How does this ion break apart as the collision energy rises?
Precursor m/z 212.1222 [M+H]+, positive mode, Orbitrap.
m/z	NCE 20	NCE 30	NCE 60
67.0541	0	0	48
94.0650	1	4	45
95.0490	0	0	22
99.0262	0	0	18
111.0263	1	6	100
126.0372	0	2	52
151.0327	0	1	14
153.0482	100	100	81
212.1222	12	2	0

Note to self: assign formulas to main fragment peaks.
153.0482 C7H9N2S+, 151.0327 C7H7N2S+, 126.0372 C6H8NS+, 67.0541 C5H7+
Assigned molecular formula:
C10H17N3S
What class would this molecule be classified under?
Organonitrogen compounds / Amines
SMILES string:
C(C)CNC1CCc2nc(N)sc2C1
